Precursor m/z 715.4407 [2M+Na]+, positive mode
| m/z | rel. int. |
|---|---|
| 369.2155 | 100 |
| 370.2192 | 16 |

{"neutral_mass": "346.2256", "formula": "C20H30N2O3", "fragments": "369.2155 C20H30N2NaO3+", "instrument": "Bruker timsTOF Pro 2", "collision_energy": "20 eV", "ccs": "265.8"}
